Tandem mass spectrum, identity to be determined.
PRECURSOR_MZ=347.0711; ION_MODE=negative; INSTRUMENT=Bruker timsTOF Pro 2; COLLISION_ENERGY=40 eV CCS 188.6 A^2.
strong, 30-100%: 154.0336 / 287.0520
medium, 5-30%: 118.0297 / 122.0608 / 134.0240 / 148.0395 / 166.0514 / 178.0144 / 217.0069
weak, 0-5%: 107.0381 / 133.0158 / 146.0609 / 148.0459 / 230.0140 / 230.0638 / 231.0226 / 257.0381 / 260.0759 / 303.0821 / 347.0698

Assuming [M-H]-, subtracting the adduct gives 347.0711 + 1.0073 = 348.0784 Da for the neutral.
Of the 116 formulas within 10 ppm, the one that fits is C16H16N2O5S (+1.1 ppm, RDBE 10).
How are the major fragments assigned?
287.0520 C14H11N2O3S-, loss of C2H4O2
178.0144 C8H4NO4-, loss of C8H11NOS
166.0514 C8H8NO3-, loss of C8H7NO2S
154.0336 C7H8NOS-, loss of C9H7NO4
134.0240 C7H4NO2-, loss of C9H11NO3S
122.0608 C7H8NO-, loss of C9H7NO4S
118.0297 C7H4NO-, loss of C9H11NO4S
Parts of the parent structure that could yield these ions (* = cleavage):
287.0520 *Oc1cc(NC(=O)c2csc(C3CCCO3)n2)ccc1*
178.0144 *Oc1cc(NC(*)=O)ccc1C(=O)O
166.0514 *Nc1ccc(C(=O)O)c(OC)c1
154.0336 *c1csc(C2CCCO2)n1
The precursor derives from 2-methoxy-4-[2-(oxolan-2-yl)-1,3-thiazole-4-amido]benzoic acid (C16H16N2O5S), SMILES COc1cc(NC(=O)c2csc(C3CCCO3)n2)ccc1C(=O)O.
